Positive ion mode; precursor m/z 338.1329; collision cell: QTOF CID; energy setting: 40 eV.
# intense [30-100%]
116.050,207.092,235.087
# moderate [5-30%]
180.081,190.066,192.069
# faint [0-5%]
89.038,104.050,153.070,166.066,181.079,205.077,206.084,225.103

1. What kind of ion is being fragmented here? [M+H]+
2. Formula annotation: C19H19N3OS
3. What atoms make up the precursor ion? C19H20N3OS+
4. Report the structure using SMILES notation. c1(CNc2cccc(C(=O)N3CCSCC3)c2)ccc(C#N)cc1
5. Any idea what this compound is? 4-({[3-(thiomorpholine-4-carbonyl)phenyl]amino}methyl)benzonitrile
